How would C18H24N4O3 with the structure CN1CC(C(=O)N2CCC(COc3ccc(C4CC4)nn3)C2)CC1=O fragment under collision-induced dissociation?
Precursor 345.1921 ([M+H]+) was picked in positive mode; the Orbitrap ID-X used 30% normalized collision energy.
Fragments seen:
STRONG, over 30% at m/z 84.0806 [C5H10N+]; 209.1284 [C11H17N2O2+]; 302.1500 [C16H20N3O3+]; 345.1913 [C18H25N4O3+].
MEDIUM, 5 to 30% at m/z 137.0708 [C7H9N2O+]; 166.0861 [C9H12NO2+].
WEAK, up to 5% at m/z 44.0495 [C2H6N+]; 112.0757 [C6H10NO+]; 220.1445 [C12H18N3O+].
